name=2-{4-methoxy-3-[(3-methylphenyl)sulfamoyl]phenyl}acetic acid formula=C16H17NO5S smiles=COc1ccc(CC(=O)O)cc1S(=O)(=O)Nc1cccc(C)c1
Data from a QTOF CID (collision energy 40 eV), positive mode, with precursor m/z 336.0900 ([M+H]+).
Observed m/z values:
211.0968 : 2
198.0925 : 4
194.0965 : 8
122.0597 : 6
121.0647 : 7 C8H9O+
119.0493 : 8 C8H7O+
107.0737 : 100 C7H9N+
106.0651 : 29 C7H8N+
95.0502 : 2
81.0702 : 2 C6H9+
79.0558 : 3 C6H7+
77.0395 : 4 C6H5+
CCS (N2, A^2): 177.5
